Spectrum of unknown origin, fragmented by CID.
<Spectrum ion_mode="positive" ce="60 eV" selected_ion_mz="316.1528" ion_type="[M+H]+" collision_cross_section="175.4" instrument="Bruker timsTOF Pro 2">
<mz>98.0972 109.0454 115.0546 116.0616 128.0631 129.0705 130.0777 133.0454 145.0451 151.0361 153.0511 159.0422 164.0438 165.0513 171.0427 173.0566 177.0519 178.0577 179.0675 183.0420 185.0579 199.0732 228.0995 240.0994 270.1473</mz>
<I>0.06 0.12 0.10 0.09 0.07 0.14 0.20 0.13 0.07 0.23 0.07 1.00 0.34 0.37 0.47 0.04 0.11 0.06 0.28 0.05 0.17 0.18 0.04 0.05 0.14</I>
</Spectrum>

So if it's [M+H]+, the molecule itself is 316.1528 - 1.0073 = 315.1455 Da.
Mass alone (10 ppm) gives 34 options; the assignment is C16H20F3NO2, error +2.9 ppm, RDBE 6.
Fragment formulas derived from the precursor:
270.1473 C15H19F3N+, loss of formic acid (or H2O + CO) (CH2O2)
199.0732 C11H10F3+, loss of C5H11NO2
185.0579 C10H8F3+, loss of C6H13NO2
171.0427 C9H6F3+, loss of C7H15NO2
165.0513 C10H7F2+, loss of C6H14FNO2
159.0422 C8H6F3+, loss of C8H15NO2
130.0777 C10H10+, loss of C6H11F3NO2
Suggested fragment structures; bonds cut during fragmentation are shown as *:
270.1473 *C(CC)N1CCC(c2ccc(C(F)(F)F)cc2)CC1
159.0422 *C(*)c1ccc(C(F)(F)F)cc1
Spectrum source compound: C(=O)(O)C(CC)N1CCC(c2ccc(C(F)(F)F)cc2)CC1, C16H20F3NO2.
